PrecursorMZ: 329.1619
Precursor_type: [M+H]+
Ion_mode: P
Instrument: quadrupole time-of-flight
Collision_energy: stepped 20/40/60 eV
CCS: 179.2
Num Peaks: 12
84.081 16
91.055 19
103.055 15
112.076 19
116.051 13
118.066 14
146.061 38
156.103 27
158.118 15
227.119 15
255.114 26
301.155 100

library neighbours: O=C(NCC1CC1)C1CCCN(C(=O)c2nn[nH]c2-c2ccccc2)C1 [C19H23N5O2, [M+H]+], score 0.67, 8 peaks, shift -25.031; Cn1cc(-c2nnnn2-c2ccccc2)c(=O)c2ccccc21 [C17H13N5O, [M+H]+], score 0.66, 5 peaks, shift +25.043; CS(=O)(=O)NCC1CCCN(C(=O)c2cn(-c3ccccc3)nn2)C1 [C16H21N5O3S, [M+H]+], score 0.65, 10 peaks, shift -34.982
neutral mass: 328.1535
formula: C17H20N4O3
diagnostic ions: 84.081 = tetrahydropyridinium (piperidine type)
rdbe: 10
smiles: CCOC(=O)C1CCCN(C(=O)c2nn[nH]c2-c2ccccc2)C1
